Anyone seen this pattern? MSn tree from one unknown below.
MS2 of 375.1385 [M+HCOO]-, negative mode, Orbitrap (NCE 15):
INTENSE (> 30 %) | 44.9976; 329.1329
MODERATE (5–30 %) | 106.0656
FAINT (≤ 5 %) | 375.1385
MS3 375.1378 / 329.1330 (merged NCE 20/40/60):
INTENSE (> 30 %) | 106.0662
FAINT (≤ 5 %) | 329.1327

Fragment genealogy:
C19H23N2O4S-, minus CH2O2 gives C18H21N2O2S-
Q: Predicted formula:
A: C18H22N2O2S
Q: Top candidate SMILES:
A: Cc1ccccc1NC(=O)NCC1(c2cccs2)CCOCC1
